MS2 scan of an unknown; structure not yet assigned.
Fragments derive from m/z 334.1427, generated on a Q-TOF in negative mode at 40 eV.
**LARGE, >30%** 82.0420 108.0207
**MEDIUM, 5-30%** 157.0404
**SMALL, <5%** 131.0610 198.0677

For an [M-H]- ion, the uncharged species has mass 334.1427 + 1.0073 = 335.1500 Da.
Of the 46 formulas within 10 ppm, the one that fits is C17H17N7O (+1.5 ppm, RDBE 13).
With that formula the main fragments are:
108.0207 C4H2N3O-, loss of C13H14N4
82.0420 C3H4N3-, loss of C14H12N4O
Fragment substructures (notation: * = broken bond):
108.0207 *C(=O)Nc1ccn(*)n1
82.0420 *Nc1ccn(*)n1
Pretty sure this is Cc1nn(-c2ccccc2)cc1NC(=O)Nc1ccn(CCC#N)n1 - formula checks out as C17H17N7O.
